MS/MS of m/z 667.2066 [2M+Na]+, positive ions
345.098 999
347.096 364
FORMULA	C16H19ClN2O3
INSTRUMENT	Bruker timsTOF Pro 2
COLLISION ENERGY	20/40/60 eV combined
CCS	245.3
